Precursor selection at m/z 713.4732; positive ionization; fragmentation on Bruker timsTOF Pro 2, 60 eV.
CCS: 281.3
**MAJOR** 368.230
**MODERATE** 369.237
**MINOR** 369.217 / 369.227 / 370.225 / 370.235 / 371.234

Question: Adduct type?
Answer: [2M+Na]+
Question: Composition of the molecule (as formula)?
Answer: C20H31N3O2
